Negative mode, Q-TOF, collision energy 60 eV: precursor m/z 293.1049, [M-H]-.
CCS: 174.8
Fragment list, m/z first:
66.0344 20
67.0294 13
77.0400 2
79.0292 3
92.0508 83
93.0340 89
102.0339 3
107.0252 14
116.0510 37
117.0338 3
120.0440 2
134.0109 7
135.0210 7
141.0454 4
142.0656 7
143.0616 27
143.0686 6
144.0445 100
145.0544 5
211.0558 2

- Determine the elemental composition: C16H14N4O2
- Structure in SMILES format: O=C(Cn1cccn1)Nc1ccnc(Oc2ccccc2)c1
